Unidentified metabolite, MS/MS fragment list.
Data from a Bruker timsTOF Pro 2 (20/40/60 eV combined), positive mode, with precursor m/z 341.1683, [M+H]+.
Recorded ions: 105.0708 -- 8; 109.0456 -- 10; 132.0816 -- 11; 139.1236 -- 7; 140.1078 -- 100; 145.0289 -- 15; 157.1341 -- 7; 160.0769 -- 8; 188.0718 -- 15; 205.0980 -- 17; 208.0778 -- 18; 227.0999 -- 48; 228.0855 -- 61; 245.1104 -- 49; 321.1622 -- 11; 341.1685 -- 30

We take [M+H]+, so the intact neutral weighs 341.1683 - 1.0073 = 340.1610 Da.
Of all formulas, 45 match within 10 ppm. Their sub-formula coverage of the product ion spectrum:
C12H28N4O3S2 +2.2 ppm, 71%
C17H22F2N2O3 +3.5 ppm, 80%
C11H24N4O8 +4.7 ppm, 71%
C12H23ClF2N6O +6.0 ppm, 64%
C10H19F3N8O2 +8.0 ppm, 67%
Assigning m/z 321.1622 as C17H22FN2O3+ works for C17H22F2N2O3; the same peak has no subformula in C11H24N4O8.
Most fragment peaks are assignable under C17H22F2N2O3, so it is kept (+3.5 ppm, RDBE 7).
Which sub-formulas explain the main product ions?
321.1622 C17H22FN2O3+, loss of hydrogen fluoride (FH)
245.1104 C11H15F2N2O2+, loss of C6H8O
228.0855 C11H12F2NO2+, loss of C6H11NO
227.0999 C11H13F2N2O+, loss of C6H10O2
157.1341 C8H17N2O+, loss of C9H6F2O2
145.0289 C9H5O2+, loss of C8H18F2N2O
140.1078 C8H14NO+, loss of C9H9F2NO2
139.1236 C8H15N2+, loss of C9H8F2O3
Fragment-to-structure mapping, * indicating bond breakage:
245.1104 *NCCNC(=O)Cc1ccccc1OC(F)F
228.0855 *CCNC(=O)Cc1ccccc1OC(F)F
157.1341 *NCCNC(=O)C1CCCC1
140.1078 *CCNC(=O)C1CCCC1
Pretty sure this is N-[2-(cyclopentylformamido)ethyl]-2-[2-(difluoromethoxy)phenyl]acetamide, C17H22F2N2O3, SMILES O=C(Cc1ccccc1OC(F)F)NCCNC(=O)C1CCCC1.
